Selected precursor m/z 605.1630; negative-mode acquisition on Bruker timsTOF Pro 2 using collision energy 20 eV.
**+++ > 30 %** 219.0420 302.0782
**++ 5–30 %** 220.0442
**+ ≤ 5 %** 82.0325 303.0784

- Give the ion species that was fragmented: [2M-H]-
- Which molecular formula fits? C14H13N3O5
- Formula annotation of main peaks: 302.0782 C14H12N3O5-
- Suggested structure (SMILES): c1(C)cc(C(=O)Nc2cccc(C(=O)NCC(=O)O)c2)no1
- What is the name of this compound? 2-{[3-(5-methyl-1,2-oxazole-3-amido)phenyl]formamido}acetic acid
